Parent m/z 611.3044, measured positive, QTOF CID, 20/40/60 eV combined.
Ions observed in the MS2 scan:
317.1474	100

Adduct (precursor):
[2M+Na]+
Molecular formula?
C15H22N2O4
Which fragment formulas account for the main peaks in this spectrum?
317.1474 C15H22N2NaO4+
